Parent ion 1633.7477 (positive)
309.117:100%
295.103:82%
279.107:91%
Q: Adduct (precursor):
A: [M+H]+
Q: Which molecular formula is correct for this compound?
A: C74H120O39
Q: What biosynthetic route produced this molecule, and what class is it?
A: Terpenoids / Triterpenoids / Oleanane triterpenoids
Q: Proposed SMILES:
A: CC1OC(OC2C(OC(=O)C34CCC(C)(C)CC3C3=CCC5C6(C)CCC(OC7OC(COC8OCC(O)C(O)C8OC8OCC(O)C(O)C8O)C(O)C(O)C7O)C(C)(C)C6CCC5(C)C3(C)CC4O)OC(CO)C(O)C2O)C(OC2OC(CO)C(O)C(O)C2O)C(O)C1OC1OCC(O)C(OC2OCC(O)C(O)C2O)C1O
Q: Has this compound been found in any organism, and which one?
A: Gleditsia sinensis
Q: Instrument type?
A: Orbitrap ID-X
Q: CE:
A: 20% (normalized)
